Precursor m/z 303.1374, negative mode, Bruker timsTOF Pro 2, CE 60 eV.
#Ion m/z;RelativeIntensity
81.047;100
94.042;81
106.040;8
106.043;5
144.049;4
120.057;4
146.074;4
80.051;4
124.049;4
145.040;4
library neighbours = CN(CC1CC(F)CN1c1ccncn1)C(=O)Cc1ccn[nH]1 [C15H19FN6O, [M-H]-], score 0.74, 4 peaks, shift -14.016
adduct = [M-H]-
neutral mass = 304.1448
formula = C14H17FN6O
smiles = Cc1nc(C(=O)NCC2CC(F)CN2c2cccnn2)c[nH]1
